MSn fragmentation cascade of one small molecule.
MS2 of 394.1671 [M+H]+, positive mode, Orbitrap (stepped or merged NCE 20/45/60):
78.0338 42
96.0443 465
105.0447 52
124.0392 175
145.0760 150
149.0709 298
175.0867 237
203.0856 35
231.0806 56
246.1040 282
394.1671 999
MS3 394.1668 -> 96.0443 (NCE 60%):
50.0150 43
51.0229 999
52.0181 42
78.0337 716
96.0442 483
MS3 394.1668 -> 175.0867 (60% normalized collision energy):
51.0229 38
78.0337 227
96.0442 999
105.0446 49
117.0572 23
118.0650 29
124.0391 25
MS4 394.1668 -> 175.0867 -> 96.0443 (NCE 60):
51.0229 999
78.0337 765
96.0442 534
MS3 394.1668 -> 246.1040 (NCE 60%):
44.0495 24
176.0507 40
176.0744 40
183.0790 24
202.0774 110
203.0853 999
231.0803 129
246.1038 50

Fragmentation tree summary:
C21H21FN5O2+ -(C16H15FN4O)-> C5H6NO+
C21H21FN5O2+ -(C11H10FN3O)-> C10H11N2O+ -(C5H5N)-> C5H6NO+
C21H21FN5O2+ -(C8H8N2O)-> C13H13FN3O+
{"formula": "C21H20FN5O2", "smiles": "c1ccc(C(=O)N2CCN(c3ncnc(-c4ccc(OC)cc4)c3F)CC2)nc1"}
